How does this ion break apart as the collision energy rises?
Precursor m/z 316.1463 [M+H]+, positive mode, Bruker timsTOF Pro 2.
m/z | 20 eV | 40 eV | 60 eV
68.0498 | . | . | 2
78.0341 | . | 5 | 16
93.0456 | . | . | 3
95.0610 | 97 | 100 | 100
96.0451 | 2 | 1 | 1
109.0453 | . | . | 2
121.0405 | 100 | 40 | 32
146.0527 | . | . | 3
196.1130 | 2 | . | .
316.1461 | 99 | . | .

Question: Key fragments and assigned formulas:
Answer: 78.0341 C5H4N+
Question: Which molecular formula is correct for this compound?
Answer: C17H18FN3O2
Question: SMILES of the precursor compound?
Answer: c1cnccc1NC(=O)NCC1CCOC1c1ccc(F)cc1
Question: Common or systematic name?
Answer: 3-{[(2R,3S)-2-(4-fluorophenyl)oxolan-3-yl]methyl}-1-(pyridin-4-yl)urea
